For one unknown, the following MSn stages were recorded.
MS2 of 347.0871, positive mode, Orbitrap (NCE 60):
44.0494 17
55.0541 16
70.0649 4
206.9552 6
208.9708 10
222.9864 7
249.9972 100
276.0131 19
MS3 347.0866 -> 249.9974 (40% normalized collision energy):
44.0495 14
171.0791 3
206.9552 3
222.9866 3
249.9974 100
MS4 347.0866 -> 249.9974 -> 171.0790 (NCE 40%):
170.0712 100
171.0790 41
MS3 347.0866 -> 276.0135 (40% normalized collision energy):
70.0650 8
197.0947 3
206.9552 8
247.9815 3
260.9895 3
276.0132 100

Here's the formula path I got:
C16H20BrN4+ -(C6H11N)-> C10H9BrN3+ -(Br)-> C10H9N3+
C16H20BrN4+ -(C4H9N)-> C12H11BrN3+
Adduct: [M+H]+
Formula: C16H19BrN4
Smiles: Brc1ccc2ncnc(N3CCN(C4CCC4)CC3)c2c1
Name: 6-bromo-4-(4-cyclobutylpiperazin-1-yl)quinazoline
